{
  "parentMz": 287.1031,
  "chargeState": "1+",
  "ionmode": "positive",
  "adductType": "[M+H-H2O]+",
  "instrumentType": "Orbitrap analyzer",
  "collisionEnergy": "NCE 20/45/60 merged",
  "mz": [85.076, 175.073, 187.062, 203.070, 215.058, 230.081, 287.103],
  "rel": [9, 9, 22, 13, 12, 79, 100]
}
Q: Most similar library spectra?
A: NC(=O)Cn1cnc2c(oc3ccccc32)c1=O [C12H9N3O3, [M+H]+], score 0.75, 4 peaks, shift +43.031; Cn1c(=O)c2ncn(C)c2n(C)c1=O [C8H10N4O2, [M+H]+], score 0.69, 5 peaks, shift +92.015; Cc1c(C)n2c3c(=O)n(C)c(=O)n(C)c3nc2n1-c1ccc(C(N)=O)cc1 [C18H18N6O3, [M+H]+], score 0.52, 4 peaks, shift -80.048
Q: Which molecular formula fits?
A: C15H16N2O5
Q: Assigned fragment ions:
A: 215.058 C12H9NO3+
Q: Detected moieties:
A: ketone, methoxy, benzene ring, pyrimidine
Q: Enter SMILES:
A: CC(=O)c1ccc(OC)cc1Oc1cc(=O)n(C)c(=O)n1C
